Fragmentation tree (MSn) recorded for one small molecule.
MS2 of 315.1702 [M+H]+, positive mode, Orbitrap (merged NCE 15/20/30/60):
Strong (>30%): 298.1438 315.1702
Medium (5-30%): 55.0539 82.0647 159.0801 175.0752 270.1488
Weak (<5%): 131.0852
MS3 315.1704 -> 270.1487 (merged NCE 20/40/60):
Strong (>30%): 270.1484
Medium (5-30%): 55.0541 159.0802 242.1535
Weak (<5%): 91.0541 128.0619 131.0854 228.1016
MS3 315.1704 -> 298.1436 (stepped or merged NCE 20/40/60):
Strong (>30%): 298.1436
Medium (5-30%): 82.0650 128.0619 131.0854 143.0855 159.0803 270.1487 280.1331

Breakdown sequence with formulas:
C18H23N2O3+ -(CH3NO)-> C17H20NO2+
C18H23N2O3+ -(H3N)-> C18H20NO3+
Molecular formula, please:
C18H22N2O3
Canonical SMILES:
Cc1ccc2c(CN3CCC(C(N)=O)CC3)cc(=O)oc2c1C
